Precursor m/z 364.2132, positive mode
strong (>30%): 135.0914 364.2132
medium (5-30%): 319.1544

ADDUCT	[M+H]+
FORMULA	C21H25N5O
FRAGMENTS	319.1544 C19H19N4O+; 135.0914 C8H11N2+
SMILES	CCc1c(C(=O)NC2CCCc3nn(C)cc32)cnn1Cc1ccccc1
INSTRUMENT	Orbitrap ID-X
COLLISION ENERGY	20% (normalized)
